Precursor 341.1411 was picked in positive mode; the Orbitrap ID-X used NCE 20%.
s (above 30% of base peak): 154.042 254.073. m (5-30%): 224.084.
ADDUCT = [M+H]+
FORMULA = C20H21ClN2O
GROUPS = amide; benzene ring; indole; aryl chloride
SMILES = CC(C)C(=O)NCC(c1ccccc1Cl)c1c[nH]c2ccccc12
